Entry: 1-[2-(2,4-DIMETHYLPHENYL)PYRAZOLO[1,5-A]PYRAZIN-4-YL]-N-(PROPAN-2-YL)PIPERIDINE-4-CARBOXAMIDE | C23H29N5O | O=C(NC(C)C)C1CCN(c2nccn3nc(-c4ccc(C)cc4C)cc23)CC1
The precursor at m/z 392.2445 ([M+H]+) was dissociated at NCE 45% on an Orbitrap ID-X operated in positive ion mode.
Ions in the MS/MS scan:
251.1289/99.9 C15H15N4+
277.1436/6.6 C17H17N4+
305.1757/100.0 C19H21N4+
332.1858/8.1 C20H22N5+
333.1705/89.5 C20H21N4O+
392.2438/20.7 C23H30N5O+
